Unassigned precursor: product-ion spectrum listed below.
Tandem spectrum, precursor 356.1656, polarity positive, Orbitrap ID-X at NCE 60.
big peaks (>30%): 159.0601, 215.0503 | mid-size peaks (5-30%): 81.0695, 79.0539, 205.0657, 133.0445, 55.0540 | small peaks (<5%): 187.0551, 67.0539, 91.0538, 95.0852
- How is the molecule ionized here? [M+H]+
- Neutral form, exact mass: 355.1584
- Key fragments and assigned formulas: 215.0503 C13H8FO2+, 187.0551 C12H8FO+, 159.0601 C11H8F+, 91.0538 C7H7+, 81.0695 C6H9+, 79.0539 C6H7+, 67.0539 C5H7+, 55.0540 C4H7+
- Formula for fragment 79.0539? C6H7+
- Determine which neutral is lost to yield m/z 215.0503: C8H15NO
- Suggest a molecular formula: C21H22FNO3
- Present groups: amide; benzene ring; aryl fluoride
- SMILES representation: O=C(NC1CCC12CCOCC2)c1cccc(Oc2ccc(F)cc2)c1
